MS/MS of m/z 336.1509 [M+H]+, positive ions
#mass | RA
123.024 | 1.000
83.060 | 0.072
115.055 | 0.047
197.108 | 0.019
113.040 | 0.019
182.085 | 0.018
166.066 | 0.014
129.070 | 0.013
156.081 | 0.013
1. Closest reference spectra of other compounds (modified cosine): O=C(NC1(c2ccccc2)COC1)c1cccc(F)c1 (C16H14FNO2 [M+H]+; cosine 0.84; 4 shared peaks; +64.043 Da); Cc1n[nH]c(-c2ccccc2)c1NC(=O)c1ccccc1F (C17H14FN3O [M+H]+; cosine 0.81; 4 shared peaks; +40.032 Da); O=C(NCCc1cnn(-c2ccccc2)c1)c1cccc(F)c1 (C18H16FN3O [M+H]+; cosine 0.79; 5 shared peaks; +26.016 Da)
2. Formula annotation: C20H18FN3O
3. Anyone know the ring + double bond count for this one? 13
4. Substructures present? amide, benzene ring, pyrazole, aryl fluoride
5. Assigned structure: Cn1cc(C2CN(C(=O)c3ccccc3F)Cc3ccccc32)cn1
6. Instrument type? Orbitrap ID-X
7. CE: NCE 60
